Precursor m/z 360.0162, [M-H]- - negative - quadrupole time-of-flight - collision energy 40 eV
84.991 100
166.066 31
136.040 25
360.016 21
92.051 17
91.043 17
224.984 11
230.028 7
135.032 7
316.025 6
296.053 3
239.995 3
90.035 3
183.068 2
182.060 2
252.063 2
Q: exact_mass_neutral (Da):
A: 361.0232
Q: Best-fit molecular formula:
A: C14H10F3NO5S
Q: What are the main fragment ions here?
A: 316.025 C13H9F3NO3S-; 239.995 C7H5F3NO3S-; 230.028 C12H8NO2S-; 224.984 C7H4F3O3S-; 136.040 C7H6NO2-; 92.051 C6H6N-; 91.043 C6H5N-; 84.991 CF3O-
Q: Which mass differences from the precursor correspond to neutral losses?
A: CO2 (carbon dioxide) to 316.025
Q: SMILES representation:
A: O=C(O)c1cccc(NS(=O)(=O)c2ccccc2OC(F)(F)F)c1
Q: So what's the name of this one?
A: 3-[2-(trifluoromethoxy)benzenesulfonamido]benzoic acid
